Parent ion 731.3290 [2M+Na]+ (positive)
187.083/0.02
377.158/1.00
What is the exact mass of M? 354.1692
Formula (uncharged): C19H22N4O3
Substructure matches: amide; urea; benzene ring
Assigned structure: C(NC(=O)NCc1ccc(C(=O)NC)cc1)c1ccc(C(=O)NC)cc1
Instrument: Bruker timsTOF Pro 2
Which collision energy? 20/40/60 eV combined
Collision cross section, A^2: 248.7
